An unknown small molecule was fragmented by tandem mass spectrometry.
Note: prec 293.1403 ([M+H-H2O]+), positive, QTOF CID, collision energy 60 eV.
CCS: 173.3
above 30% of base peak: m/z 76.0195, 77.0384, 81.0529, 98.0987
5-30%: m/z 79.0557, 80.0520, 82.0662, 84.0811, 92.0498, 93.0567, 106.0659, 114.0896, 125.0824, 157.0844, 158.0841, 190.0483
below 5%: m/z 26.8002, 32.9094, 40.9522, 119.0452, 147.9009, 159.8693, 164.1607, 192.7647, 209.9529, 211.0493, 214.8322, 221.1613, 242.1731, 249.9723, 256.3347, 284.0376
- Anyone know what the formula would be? C17H18N4O2
- What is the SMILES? OCc1ccc(CNc2cccc(-c3nc(C4CC4)n[nH]3)c2)o1
